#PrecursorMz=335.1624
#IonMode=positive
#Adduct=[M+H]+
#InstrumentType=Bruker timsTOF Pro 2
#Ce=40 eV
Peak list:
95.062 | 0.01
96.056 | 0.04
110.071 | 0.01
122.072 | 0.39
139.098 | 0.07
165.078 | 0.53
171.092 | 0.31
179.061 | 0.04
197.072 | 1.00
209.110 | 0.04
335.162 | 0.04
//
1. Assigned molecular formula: C18H18N6O
2. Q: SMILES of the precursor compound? c1cnccc1-c1ccccc1NC(=O)NC1CCc2ncnn2C1
3. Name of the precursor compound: 1-[2-(pyridin-4-yl)phenyl]-3-{5H,6H,7H,8H-[1,2,4]triazolo[1,5-a]pyridin-6-yl}urea
